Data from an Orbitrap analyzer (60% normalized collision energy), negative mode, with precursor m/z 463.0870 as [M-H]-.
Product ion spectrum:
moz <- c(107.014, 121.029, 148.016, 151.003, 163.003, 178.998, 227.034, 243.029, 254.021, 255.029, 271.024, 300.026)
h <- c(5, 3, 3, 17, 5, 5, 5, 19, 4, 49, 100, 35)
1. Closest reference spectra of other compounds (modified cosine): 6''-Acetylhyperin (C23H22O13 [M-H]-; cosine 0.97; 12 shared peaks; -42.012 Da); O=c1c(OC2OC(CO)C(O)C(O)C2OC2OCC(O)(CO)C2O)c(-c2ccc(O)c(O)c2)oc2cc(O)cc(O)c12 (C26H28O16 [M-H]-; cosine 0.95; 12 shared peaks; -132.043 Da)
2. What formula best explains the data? C21H20O12
3. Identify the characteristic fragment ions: 151.003 = flavonoid A-ring RDA ion (1,3A-)
4. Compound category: Phenylpropanoids and polyketides > Flavonoids > Flavonoid glycosides
5. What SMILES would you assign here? O=c1c(OC2OC(CO)C(O)C(O)C2O)c(-c2ccc(O)c(O)c2)oc2cc(O)cc(O)c12
6. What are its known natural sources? Hypericum perforatum, Malus pumila, Malus domestica, among others
